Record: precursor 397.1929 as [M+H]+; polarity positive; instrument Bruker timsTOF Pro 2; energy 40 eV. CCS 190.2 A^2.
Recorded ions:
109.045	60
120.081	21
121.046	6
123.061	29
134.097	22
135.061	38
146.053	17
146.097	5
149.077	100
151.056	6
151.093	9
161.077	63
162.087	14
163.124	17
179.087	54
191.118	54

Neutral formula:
C23H25FN2O3
Which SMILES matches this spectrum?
C(=O)(N1CCN(c2ccc(C)cc2)C(=O)C1)C1(c2cccc(F)c2)CCOCC1
